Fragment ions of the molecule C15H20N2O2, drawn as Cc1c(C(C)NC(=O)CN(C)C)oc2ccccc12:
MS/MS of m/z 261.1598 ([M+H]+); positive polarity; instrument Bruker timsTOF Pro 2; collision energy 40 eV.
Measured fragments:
strong (>30%): 159.0815 [C11H11O+]
medium (5-30%): 91.0542 [C7H7+] 115.0545 [C9H7+] 116.0634 [C9H8+] 129.0691 [C10H9+] 131.0495 [C9H7O+] 131.0858 [C10H11+] 141.0709 [C11H9+] 144.0578 [C10H8O+]
weak (<5%): 117.0703 [C9H9+]
Collision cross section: 170.0
